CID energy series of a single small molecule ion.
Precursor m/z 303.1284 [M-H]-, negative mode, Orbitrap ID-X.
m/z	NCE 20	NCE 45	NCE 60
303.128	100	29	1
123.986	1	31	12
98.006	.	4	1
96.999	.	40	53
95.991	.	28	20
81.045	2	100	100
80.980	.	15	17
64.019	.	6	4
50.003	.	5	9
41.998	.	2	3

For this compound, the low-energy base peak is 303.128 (C15H19N4OS-) and the high-energy base peak is 81.045 (C4H5N2-).
Interpreted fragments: 123.986 C5H2NOS-; 96.999 C4H3NS-; 95.991 C4H2NS-; 81.045 C4H5N2-; 80.980 C4HS-
What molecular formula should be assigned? C15H20N4OS
In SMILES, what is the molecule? C1CN(C(=O)Nc2cccs2)CCC1Cn1ccnc1C
